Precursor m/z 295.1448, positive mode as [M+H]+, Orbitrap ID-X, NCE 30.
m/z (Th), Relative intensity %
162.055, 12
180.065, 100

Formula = C18H18N2O2
Fragments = 162.055 C9H8NO2+
Smiles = CC1CN(C(=O)c2cccn(C3CC3)c2=O)c2ccccc21
Name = 1-cyclopropyl-3-(3-methyl-2,3-dihydro-1H-indole-1-carbonyl)-1,2-dihydropyridin-2-one
